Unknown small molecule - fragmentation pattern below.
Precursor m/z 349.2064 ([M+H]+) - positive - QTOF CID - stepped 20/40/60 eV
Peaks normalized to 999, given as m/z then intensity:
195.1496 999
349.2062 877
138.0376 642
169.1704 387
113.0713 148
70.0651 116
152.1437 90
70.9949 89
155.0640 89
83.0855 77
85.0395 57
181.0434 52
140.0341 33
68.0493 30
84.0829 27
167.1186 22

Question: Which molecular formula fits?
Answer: C18H28N4OS
Question: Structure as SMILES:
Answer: O=C(NCc1csc(C2CC2)n1)NC1CCN(CC2CCCC2)C1
